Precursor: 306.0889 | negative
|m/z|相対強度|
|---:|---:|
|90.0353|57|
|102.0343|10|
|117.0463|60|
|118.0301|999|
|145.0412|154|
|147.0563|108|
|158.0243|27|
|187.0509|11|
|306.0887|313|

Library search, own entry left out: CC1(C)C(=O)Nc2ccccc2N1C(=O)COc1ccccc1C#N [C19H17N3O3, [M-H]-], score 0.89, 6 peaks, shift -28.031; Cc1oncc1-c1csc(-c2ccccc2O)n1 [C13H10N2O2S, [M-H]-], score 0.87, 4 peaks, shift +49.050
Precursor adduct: [M-H]-
Possible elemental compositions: C17H13N3O3 (+1.6 ppm), C16H18ClNO3 (-4.4 ppm), C8H18N7O2PS (-6.0 ppm), C9H20ClF2N3O2S (+9.4 ppm); 48 CHNOPSFCl formulas within 10 ppm
Molecular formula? C17H13N3O3
Assign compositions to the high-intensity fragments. 147.0563 C8H7N2O-, 145.0412 C8H5N2O-, 118.0301 C7H4NO-, 117.0463 C7H5N2-, 90.0353 C6H4N-
For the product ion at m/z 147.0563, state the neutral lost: C9H5NO2
Deduced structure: N#Cc1ccccc1OCC(=O)N1CC(=O)Nc2ccccc21
Instrument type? Bruker timsTOF Pro 2
CE: stepped 20/40/60 eV
Collision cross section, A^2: 170.2
